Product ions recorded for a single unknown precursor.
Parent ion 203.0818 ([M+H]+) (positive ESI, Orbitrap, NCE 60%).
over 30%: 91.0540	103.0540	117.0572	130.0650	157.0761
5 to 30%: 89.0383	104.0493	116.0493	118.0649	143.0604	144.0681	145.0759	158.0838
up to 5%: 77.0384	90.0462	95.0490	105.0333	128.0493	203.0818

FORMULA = C11H10N2O2
GROUPS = carboxylic acid; benzene ring; imidazole
SMILES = O=C(O)Cn1cncc1-c1ccccc1
NAME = 2-(5-phenyl-1H-imidazol-1-yl)acetic acid
